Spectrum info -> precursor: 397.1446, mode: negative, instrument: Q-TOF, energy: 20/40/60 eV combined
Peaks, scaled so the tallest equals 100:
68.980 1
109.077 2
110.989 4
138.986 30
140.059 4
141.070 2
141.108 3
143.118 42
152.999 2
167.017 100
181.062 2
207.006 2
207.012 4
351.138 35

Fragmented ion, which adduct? [M+HCOO]-
What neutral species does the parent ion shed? CH2O2 (formic acid from the adduct) to 351.138
What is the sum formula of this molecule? C17H24N2O4S
Which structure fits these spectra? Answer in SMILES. N(C(=O)CN(CC)C(=O)CSc1ccc2c(c1)OCCO2)C(C)C
